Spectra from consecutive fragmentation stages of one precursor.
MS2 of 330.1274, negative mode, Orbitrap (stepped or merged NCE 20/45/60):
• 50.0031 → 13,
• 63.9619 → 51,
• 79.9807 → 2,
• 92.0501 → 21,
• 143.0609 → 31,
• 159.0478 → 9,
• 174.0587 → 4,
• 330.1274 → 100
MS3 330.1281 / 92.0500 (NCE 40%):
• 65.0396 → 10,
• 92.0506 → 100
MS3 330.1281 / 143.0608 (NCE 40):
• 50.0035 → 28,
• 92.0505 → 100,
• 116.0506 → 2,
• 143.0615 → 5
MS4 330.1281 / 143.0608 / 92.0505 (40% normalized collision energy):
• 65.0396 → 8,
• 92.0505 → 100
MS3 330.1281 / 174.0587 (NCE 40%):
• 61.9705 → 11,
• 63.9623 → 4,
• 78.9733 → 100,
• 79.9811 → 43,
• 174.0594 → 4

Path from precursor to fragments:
C17H20N3O2S-, minus C8H13NO2S gives C9H7N2-, minus C3HN gives C6H6N-
C17H20N3O2S-, minus C10H8N2 gives C7H12NO2S-
ADDUCT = [M-H]-
FORMULA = C17H21N3O2S
SMILES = O=S(=O)(CC1CC2(CC2)C1)NCc1ccccc1-n1ccnc1
